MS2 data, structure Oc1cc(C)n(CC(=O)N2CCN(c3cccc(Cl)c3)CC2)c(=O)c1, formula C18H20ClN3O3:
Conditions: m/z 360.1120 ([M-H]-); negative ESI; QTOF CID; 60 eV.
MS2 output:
92.051 13 C6H6N-
94.030 34 C5H4NO-
95.014 18 C5H3O2-
96.046 26 C5H6NO-
108.046 12 C6H6NO-
122.024 47 C6H4NO2-
136.040 100 C7H6NO2-
164.035 30 C8H6NO3-
